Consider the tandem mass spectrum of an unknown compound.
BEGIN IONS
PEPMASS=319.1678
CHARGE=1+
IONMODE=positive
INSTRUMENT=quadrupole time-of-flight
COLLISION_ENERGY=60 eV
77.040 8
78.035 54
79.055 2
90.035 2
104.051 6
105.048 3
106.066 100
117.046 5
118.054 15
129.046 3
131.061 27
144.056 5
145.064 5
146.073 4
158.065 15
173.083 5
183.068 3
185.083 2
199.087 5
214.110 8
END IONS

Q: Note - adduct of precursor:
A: [M+H]+
Q: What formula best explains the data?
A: C18H18N6
Q: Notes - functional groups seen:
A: aniline nitrogen; benzene ring; pyridine; pyrimidine
Q: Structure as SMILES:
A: c12nc(C)nn1c(N(C)C(C)c1ccccn1)nc1ccccc12
